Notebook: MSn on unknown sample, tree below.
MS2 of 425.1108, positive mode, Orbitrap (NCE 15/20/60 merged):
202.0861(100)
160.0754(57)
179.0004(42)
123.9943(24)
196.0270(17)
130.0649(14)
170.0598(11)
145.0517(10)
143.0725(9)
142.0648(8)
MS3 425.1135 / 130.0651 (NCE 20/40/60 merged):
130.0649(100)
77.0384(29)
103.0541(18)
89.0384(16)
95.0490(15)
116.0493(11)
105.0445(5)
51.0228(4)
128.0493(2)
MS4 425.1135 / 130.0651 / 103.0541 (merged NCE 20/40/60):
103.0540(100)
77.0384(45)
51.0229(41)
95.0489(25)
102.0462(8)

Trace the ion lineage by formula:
C20H18ClN6O3+, minus C11H10ClN5O3 gives C9H8N+, minus CHN gives C8H7+
Q: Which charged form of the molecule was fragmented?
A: [M+H]+
Q: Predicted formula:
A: C20H17ClN6O3
Q: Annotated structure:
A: N(C(=O)c1ccc(Cl)cc1-n1cnnn1)C(Cc1c[nH]c2ccccc12)C(=O)OC
